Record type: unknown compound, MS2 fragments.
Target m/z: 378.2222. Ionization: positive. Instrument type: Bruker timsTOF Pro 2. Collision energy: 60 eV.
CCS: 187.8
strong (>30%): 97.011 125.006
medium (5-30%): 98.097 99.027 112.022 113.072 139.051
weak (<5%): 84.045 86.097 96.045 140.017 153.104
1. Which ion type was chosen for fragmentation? [M+H]+
2. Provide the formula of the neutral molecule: C20H31N3O2S
3. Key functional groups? amide; lactam; tertiary amine; piperidine; thiophene
4. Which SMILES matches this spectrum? CC(C)(C)C1NC(=O)CCC1NC(=O)c1ccc(CN2CCCCC2)s1
